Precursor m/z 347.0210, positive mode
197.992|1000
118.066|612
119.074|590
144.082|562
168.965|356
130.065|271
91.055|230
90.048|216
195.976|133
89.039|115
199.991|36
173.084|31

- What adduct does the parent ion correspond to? [M+H]+
- Suggest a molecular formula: C13H13BrF2N2O2
- Peak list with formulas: 195.976 C8H7BrN+, 130.065 C9H8N+, 119.074 C5H10FNO+, 118.066 C5H9FNO+
- Sum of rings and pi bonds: 7
- Putative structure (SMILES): N1(c2ccc(Br)c(C)c2)CCC(NC(=O)C(F)F)C1=O
- Instrument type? Bruker timsTOF Pro 2
- Energy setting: 60 eV
- Collision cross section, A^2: 170.6
